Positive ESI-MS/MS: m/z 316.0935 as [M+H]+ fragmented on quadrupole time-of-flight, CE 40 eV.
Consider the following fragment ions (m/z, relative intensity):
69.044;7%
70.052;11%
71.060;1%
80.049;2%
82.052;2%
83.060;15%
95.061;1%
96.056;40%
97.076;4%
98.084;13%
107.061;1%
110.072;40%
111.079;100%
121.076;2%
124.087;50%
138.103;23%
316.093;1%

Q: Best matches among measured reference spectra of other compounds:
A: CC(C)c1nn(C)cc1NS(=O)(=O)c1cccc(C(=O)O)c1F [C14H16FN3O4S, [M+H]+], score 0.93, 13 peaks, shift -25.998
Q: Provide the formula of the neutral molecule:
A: C13H15F2N3O2S
Q: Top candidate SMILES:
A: CC(C)c1nn(C)cc1NS(=O)(=O)c1ccc(F)cc1F
